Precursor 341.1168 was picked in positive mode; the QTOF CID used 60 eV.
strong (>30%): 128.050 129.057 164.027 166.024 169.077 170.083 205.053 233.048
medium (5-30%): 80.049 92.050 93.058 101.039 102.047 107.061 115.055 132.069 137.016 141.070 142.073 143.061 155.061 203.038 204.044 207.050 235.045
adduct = [M+H]+
candidate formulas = C18H17ClN4O (+1.3 ppm), C17H17N4O2P (+1.8 ppm), C11H19F2N4O4P (-4.9 ppm), C11H14ClFN10 (+5.8 ppm), C17H18F2O5 (-8.0 ppm); 85 CHNOPSFCl formulas within 10 ppm
formula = C18H17ClN4O
fragments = 233.048 C12H10ClN2O+, 205.053 C11H10ClN2+, 203.038 C11H8ClN2+, 170.083 C11H10N2+, 169.077 C11H9N2+, 155.061 C10H7N2+, 92.050 C6H6N+, 80.049 C5H6N+
smiles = Cc1nn(-c2ccc(C(=O)NCc3ccncc3)cc2)c(C)c1Cl
